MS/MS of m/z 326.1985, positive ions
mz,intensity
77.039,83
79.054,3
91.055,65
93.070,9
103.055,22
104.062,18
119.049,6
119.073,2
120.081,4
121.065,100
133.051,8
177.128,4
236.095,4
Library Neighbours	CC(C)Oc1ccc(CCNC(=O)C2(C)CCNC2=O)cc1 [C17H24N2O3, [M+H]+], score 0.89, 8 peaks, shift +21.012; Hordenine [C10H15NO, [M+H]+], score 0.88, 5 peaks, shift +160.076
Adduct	[M+H]+
Formula	C18H23N5O
Fragments	121.065 C8H9O+, 104.062 C8H8+, 103.055 C8H7+, 91.055 C7H7+, 77.039 C6H5+
Smiles	Cn1ncc2c(NCc3cccc(COC(C)(C)C)c3)ncnc21
Instrument	Bruker timsTOF Pro 2
Collision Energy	60 eV
Ccs	182.8
